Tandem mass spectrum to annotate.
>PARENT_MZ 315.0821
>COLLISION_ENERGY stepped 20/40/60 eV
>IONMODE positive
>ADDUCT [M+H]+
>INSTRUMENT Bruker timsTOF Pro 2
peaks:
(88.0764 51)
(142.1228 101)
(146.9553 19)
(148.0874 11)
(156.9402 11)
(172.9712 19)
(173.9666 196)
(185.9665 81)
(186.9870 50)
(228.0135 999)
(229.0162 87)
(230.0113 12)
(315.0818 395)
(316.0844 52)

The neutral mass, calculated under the [M+H]+ assumption, is 315.0821 - 1.0073 = 314.0748 Da.
Elemental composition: C12H19BrN4O, +1.9 ppm, RDBE 5.
My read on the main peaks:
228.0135 C8H11BrN3+, loss of morpholine (C4H9NO)
185.9665 C5H5BrN3+, loss of C7H15NO
173.9666 C4H5BrN3+, loss of C8H15NO
142.1228 C8H16NO+, loss of C4H4BrN3
88.0764 C4H10NO+, loss of C8H10BrN3
Assign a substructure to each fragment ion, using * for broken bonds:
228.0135 *C(C)(C)CNc1ncncc1Br
185.9665 *CNc1ncncc1Br
173.9666 *Nc1ncncc1Br
142.1228 *CC(C)(C)N1CCOCC1
Top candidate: 5-bromo-N-[2-methyl-2-(morpholin-4-yl)propyl]pyrimidin-4-amine, C12H19BrN4O, SMILES C1CN(C(C)(C)CNc2ncncc2Br)CCO1
